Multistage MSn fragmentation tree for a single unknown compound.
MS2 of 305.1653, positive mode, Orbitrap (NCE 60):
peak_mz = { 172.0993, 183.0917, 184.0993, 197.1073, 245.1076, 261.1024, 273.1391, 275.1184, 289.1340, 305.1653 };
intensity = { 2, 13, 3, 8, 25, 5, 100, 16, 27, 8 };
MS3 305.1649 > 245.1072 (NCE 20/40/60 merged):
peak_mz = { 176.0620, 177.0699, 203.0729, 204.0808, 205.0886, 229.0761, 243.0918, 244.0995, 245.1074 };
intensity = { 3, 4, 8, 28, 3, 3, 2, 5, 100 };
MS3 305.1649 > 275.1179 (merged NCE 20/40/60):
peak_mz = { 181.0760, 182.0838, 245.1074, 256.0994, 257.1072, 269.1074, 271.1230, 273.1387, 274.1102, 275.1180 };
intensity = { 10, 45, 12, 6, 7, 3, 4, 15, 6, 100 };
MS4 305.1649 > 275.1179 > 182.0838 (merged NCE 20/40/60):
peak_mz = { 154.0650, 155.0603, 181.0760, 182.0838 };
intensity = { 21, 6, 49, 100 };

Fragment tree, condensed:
C20H21N2O+ -(C3H8O)-> C17H13N2+
C20H21N2O+ -(C2H6)-> C18H15N2O+ -(C6H5O)-> C12H10N2+
{"adduct": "[M+H]+", "formula": "C20H20N2O", "smiles": "COc1ccccc1Nc1c2c(nc3ccccc13)CCCC2"}
